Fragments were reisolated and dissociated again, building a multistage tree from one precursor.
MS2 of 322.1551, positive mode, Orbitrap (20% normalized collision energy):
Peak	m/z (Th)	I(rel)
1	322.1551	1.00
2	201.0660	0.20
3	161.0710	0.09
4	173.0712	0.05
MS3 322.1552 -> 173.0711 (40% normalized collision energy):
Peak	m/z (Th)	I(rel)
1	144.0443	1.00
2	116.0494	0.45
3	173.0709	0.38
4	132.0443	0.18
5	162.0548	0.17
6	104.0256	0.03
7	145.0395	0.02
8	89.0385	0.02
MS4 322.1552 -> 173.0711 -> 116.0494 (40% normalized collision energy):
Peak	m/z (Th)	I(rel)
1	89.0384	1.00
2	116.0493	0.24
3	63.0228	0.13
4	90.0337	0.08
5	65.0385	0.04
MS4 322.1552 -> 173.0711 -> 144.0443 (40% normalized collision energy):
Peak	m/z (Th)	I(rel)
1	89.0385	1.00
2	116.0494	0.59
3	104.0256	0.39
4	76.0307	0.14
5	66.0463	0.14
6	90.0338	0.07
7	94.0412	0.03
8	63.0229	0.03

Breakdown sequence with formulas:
C19H20N3O2+ -(C9H11NO)-> C10H9N2O+ -(C2H3NO)-> C8H6N+
C19H20N3O2+ -(C9H11NO)-> C10H9N2O+ -(CH3N)-> C9H6NO+
- Precursor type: [M+H]+
- Elemental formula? C19H19N3O2
- Canonical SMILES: Cc1nc(OCC(=O)Nc2ccccc2CC)c2ccccc2n1
